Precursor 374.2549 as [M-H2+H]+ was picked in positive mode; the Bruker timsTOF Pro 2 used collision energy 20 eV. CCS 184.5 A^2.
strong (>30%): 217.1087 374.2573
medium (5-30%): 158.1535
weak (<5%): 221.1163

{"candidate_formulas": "C20H33N5O2 (-0.4 ppm), C15H33F4N5O (+3.1 ppm), C19H37NO6 (+3.2 ppm), C23H37NOS (+9.8 ppm); 12 CHNOPSFCl formulas within 10 ppm", "formula": "C20H33N5O2", "precursor_ion": "C20H32N5O2+", "smiles": "C1(CO)(C(C)C)CCCN(C(=O)NCc2cc(C)nc(N3CCCC3)n2)C1"}
